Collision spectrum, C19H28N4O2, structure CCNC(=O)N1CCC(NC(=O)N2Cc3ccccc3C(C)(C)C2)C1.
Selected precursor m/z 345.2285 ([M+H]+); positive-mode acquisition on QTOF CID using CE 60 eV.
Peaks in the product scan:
173.0839 [6]; 162.1281 [13]; 145.1016 [80]; 143.0858 [21]; 130.0776 [51]; 129.0702 [19]; 128.0622 [15]; 117.0703 [100]; 116.0622 [12]; 115.0546 [29]; 113.0713 [16]; 105.0703 [55]; 103.0548 [10]; 91.0547 [75]; 85.0402 [14]; 70.0659 [12]
Collision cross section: 188.5
